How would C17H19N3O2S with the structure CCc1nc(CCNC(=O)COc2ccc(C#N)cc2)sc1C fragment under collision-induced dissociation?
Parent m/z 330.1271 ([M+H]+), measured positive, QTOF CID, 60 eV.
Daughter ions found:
strong (>30%): 139.0455 154.0691
medium (5-30%): 85.0112 97.0111 101.0424 138.0377 152.0534 156.0660
CCS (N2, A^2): 184.2
